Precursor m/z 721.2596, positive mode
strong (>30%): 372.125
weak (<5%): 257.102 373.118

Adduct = [2M+Na]+
Formula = C16H17F2N5O2
Instrument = Bruker timsTOF Pro 2
Collision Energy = stepped 20/40/60 eV
Ccs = 249.1
